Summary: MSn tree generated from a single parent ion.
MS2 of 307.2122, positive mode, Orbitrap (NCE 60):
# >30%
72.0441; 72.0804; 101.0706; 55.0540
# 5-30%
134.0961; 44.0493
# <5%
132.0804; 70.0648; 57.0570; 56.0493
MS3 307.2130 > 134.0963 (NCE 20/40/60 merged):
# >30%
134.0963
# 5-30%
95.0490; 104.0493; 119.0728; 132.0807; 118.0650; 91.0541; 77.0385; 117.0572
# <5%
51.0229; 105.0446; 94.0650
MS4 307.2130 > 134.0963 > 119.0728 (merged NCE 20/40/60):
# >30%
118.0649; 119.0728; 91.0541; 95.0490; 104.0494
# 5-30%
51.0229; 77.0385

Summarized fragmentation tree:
C16H27N4O2+ -(C7H15N3O2)-> C9H12N+ -(CH3)-> C8H9N+
Question: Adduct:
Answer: [M+H]+
Question: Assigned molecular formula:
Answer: C16H26N4O2
Question: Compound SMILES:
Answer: CC(C)C(N)C(=O)NCC(=O)NCCN(C)c1ccccc1
